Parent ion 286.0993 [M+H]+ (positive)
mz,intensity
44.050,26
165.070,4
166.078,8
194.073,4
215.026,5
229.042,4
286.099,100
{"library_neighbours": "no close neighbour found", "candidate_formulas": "C17H16ClNO (-0.1 ppm), C13H17FNO3P (-3.5 ppm), C14H17ClFNO2 (-4.1 ppm), C7H16FN5O4S (+4.6 ppm); 15 CHNOPSFCl formulas within 5 ppm", "formula": "C17H16ClNO", "precursor_ion": "C17H17ClNO+", "fragments": "215.026 C13H8ClO+, 166.078 C13H10+, 44.050 C2H6N+", "smiles": "c1(Cl)ccc2c(c1)C1CN(C)CC1c1ccccc1O2", "name": "Asenapine", "instrument": "Orbitrap ID-X", "collision_energy": "stepped or merged NCE 15/20/45/60"}
